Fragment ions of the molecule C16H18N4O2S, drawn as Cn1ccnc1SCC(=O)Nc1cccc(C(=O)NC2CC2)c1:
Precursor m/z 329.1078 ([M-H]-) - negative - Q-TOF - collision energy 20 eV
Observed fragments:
+++ [>30%]: m/z 113.019 [C4H5N2S-],201.067 [C11H9N2O2-],255.124,329.109 [C16H17N4O2S-]
++ [5-30%]: m/z 255.133
+ [<5%]: m/z 81.048,118.031 [C7H4NO-],127.034 [C5H7N2S-],175.087 [C10H11N2O-],232.017,232.042
Collision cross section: 182.8
